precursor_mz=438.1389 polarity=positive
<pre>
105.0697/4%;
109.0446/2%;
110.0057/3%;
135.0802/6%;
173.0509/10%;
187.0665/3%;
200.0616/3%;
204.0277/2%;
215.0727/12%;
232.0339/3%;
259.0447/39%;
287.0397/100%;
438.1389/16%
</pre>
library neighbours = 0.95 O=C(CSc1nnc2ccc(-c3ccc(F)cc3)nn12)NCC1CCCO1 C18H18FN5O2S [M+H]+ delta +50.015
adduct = [M+H]+
candidate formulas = C12H24ClF3N7O3P (-0.6 ppm), C22H20FN5O2S (-1.3 ppm), C14H22ClF2N9OS (-1.9 ppm); 111 CHNOPSFCl formulas within 5 ppm
formula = C22H20FN5O2S
precursor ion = C22H21FN5O2S+
fragments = 287.0397 C13H8FN4OS+, 259.0447 C12H8FN4S+, 215.0727 C11H8FN4+
diagnostic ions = 109.0446 = fluorobenzyl
smiles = COc1ccccc1CCNC(=O)CSc1nnc2ccc(-c3ccc(F)cc3)nn12
instrument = Orbitrap ID-X
collision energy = stepped or merged NCE 20/30/60
